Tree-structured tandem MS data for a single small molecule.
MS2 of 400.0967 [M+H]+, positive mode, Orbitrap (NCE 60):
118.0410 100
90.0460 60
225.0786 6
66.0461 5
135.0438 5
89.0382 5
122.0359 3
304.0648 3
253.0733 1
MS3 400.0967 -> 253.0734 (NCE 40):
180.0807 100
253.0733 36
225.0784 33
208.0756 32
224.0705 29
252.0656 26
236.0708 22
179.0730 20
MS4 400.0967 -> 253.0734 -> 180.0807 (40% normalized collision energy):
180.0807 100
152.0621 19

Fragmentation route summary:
C19H18N3O5S+ -(C4H7N2O2S)-> C15H11NO3+
- From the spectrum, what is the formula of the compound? C19H17N3O5S
- Can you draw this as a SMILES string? CS(=O)(=O)c1cc(NC(=O)c2ccc(Cn3cccn3)cc2)cc(C(=O)O)c1
- So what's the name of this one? 3-methanesulfonyl-5-{4-[(1H-pyrazol-1-yl)methyl]benzamido}benzoic acid
